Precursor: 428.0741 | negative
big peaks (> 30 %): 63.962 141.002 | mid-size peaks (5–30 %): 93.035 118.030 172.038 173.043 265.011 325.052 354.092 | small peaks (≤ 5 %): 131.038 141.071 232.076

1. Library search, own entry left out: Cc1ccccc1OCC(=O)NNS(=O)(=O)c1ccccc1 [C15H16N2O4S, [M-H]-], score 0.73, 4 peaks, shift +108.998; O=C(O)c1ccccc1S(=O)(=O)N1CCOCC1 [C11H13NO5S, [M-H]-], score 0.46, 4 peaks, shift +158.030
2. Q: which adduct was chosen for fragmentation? [M-H]-
3. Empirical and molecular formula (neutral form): C20H19N3O4S2
4. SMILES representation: c1(SCC(=O)Nc2ccc(OCC)cc2)ccc(S(=O)(=O)c2ccccc2)nn1
5. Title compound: 2-{[6-(BENZENESULFONYL)PYRIDAZIN-3-YL]SULFANYL}-N-(4-ETHOXYPHENYL)ACETAMIDE
6. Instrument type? Orbitrap ID-X, MSn scans merged into one pseudo-MS2
7. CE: NCE 15/20/40/60 merged
